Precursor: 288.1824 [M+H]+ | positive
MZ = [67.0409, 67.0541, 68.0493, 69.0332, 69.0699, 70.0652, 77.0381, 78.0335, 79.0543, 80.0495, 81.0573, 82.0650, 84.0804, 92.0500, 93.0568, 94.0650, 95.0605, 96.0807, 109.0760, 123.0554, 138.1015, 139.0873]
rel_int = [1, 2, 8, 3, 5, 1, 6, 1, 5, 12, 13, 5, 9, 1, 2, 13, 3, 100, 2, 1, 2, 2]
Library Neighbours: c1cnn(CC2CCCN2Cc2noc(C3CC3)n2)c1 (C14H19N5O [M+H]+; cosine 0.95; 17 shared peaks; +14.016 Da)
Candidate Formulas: C15H21N5O (+1.8 ppm), C12H22FN5O2 (-2.2 ppm), C14H26ClN3O (-4.6 ppm), C14H25NO5 (+6.4 ppm); 10 CHNOPSFCl formulas within 10 ppm
Formula: C15H21N5O
Precursor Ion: C15H22N5O+
Smiles: Cc1cnn(CC2CCCN2Cc2noc(C3CC3)n2)c1
Instrument: Bruker timsTOF Pro 2
Collision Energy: 60 eV
Ccs: 168.8
